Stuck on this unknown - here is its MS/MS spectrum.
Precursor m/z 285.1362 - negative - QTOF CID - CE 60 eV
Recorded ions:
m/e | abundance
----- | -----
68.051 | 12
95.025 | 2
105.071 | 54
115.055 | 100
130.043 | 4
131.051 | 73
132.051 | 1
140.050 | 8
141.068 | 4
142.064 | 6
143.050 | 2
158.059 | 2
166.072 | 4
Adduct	[M-H]-
Formula	C15H18N4O2
Name	1-ethyl-N-[(2-hydroxy-2,3-dihydro-1H-inden-2-yl)methyl]-1H-1,2,3-triazole-5-carboxamide
Smiles	CCn1nncc1C(=O)NCC1(O)Cc2ccccc2C1
